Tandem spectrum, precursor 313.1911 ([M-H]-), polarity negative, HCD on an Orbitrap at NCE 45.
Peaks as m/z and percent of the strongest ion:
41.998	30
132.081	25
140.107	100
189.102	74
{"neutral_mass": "314.1994", "formula": "C19H26N2O2", "smiles": "O=C(CC1CCCCC1)NCC1CC(=O)N(c2ccccc2)C1"}
